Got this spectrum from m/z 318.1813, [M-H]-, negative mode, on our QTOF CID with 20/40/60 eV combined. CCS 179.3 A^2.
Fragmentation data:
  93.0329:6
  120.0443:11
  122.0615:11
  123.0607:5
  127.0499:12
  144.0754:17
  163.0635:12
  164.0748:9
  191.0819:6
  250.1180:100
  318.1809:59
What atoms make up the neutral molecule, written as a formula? C17H25N3O3. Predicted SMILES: CN(CC(N)=O)CC(=O)NCc1ccccc1OC1CCCC1.
